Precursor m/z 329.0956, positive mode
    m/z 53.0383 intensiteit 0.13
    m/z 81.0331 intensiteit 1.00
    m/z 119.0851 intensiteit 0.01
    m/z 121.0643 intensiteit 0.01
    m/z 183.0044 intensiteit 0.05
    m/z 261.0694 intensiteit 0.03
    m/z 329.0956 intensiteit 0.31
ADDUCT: [M+H]+
NEUTRAL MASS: 328.0882
FORMULA: C17H16N2O3S
FRAGMENTS: 261.0694 C13H13N2O2S+; 81.0331 C5H5O+; 53.0383 C4H5+
SMILES: c1coc(Cn2ccnc2SCC2COc3ccccc3O2)c1
INSTRUMENT: Orbitrap ID-X
COLLISION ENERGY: merged NCE 20/30/60
